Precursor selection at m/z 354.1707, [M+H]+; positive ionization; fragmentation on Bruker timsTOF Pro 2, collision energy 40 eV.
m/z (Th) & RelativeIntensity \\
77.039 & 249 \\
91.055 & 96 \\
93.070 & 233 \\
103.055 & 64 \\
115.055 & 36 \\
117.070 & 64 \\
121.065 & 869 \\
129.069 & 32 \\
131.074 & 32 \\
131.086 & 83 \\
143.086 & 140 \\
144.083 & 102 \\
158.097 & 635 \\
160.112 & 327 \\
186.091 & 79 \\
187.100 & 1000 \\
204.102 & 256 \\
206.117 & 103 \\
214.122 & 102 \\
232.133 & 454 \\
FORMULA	C21H23NO4
SMILES	CC(Oc1ccccc1)C(=O)N1CCC(C(=O)O)(c2ccccc2)CC1
